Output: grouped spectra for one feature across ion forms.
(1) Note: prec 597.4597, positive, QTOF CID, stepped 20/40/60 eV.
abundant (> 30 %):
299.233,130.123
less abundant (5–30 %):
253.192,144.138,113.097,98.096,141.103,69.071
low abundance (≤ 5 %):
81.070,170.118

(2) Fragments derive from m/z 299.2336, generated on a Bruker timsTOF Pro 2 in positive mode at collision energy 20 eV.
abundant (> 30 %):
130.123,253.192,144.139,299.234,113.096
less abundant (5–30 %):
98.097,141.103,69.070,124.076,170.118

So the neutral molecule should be 298.2262 from 597.4597 as [2M+H]+, 298.2263 from 299.2336 as [M+H]+.
1. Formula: C16H30N2O3
2. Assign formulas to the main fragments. from the [2M+H]+ precursor, 299.233 C16H31N2O3+, 253.192 C14H25N2O2+, 144.138 C8H18NO+, 130.123 C7H16NO+, 113.097 C7H13O+
3. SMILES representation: CCOC1CC(CCNC(=O)NC2CC(C)OC(C)C2)C1
